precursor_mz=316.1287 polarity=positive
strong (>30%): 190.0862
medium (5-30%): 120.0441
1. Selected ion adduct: [M+H]+
2. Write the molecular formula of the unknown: C16H17N3O4
3. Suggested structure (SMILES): CCCC(=O)Nc1ccc(C(=O)NNC(=O)c2ccco2)cc1
4. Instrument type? Orbitrap ID-X
5. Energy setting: NCE 20
